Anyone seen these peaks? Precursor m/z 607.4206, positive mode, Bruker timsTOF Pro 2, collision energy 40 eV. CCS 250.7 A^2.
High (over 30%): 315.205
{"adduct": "[2M+Na]+", "neutral_mass": "292.2151", "formula": "C17H28N2O2"}
